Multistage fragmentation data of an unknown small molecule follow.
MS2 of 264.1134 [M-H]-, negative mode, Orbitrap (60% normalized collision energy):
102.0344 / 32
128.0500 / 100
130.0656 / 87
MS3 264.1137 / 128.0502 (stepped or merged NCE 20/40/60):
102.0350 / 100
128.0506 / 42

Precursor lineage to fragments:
C16H14N3O-, minus C7H8N2O gives C9H6N-
1. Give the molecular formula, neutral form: C16H15N3O
2. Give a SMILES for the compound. Cc1ccncc1NC(=O)C(C)c1cccc(C#N)c1
